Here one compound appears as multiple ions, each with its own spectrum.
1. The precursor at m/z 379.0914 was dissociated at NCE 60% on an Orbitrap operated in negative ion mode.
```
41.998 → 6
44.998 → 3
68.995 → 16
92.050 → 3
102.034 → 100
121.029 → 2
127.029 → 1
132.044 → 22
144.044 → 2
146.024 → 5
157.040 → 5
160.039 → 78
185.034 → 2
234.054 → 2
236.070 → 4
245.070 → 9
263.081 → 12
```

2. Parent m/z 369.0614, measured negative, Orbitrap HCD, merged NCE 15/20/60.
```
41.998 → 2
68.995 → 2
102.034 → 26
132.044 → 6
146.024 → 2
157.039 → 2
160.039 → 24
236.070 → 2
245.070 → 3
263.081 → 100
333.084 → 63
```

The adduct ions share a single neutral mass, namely 334.0932 from 379.0914 as [M+HCOO]-, 334.0920 from 369.0614 as [M+Cl]-.
Q: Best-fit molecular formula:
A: C17H13F3N2O2
Q: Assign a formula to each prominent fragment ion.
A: from the [M+HCOO]- precursor, 41.998 CNO-
Q: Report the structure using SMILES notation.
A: N#Cc1cccc(C(=O)NCC(O)(c2ccccc2)C(F)(F)F)c1
